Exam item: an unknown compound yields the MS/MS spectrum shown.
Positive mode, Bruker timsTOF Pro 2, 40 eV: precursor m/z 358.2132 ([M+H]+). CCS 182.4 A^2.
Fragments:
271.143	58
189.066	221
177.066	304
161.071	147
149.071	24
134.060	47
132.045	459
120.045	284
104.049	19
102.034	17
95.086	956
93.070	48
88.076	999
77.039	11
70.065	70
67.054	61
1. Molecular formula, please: C20H27N3O3
2. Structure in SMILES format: N#Cc1ccccc1OCC(=O)NCC1(N2CCOCC2)CCCCC1
